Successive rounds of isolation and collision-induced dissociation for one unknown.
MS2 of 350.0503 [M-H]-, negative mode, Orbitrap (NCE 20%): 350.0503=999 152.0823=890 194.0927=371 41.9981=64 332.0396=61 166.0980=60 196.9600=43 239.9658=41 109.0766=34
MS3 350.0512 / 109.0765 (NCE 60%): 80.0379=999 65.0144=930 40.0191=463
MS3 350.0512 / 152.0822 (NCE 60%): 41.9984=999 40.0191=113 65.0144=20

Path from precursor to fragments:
C15H17BrN3O2-, minus C9H8BrNO2 gives C6H9N2-
C15H17BrN3O2-, minus C8H7BrO gives C7H10N3O-
1. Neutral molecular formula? C15H18BrN3O2
2. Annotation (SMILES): CCCc1cc(C(=O)NCC(O)c2cccc(Br)c2)n[nH]1
